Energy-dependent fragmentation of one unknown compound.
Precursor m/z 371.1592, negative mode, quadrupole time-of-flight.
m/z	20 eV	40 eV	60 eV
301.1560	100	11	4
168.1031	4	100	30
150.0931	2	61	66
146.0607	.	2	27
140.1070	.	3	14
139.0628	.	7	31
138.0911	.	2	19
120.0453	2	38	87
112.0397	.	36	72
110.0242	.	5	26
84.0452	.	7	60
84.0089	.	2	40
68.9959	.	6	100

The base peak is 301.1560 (C17H21N2O3-) when the collision energy is low and 68.9959 (CF3-) when it is high.
adduct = [M-H]-
fragments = 301.1560 C17H21N2O3-, 168.1031 C9H14NO2-, 146.0607 C9H8NO-, 140.1070 C8H14NO-, 139.0628 C7H9NO2-, 138.0911 C8H12NO-, 120.0453 C7H6NO-, 112.0397 C5H6NO2-
formula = C18H23F3N2O3
smiles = CCC(NC(=O)C1CCCN(C(=O)c2ccccc2)C1)C(O)C(F)(F)F
